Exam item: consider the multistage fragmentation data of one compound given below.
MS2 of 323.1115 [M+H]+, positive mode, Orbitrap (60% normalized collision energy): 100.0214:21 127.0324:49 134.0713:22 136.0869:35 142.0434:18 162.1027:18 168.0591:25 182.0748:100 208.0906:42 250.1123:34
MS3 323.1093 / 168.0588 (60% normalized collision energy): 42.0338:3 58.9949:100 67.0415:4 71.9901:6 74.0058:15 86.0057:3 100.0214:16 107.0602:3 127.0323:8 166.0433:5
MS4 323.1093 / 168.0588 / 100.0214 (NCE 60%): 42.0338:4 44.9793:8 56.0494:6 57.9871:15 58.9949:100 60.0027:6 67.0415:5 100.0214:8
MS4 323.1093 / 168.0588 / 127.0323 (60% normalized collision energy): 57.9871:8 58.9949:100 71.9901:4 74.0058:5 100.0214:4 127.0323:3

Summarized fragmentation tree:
C13H19N6S2+, minus C6H9N3S gives C7H10N3S+, minus C2H3N gives C5H7N2S+
Suggest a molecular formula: C13H18N6S2
Tentative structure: CSc1nc(C)cc(N2CCN(c3nc(C)ns3)CC2)n1
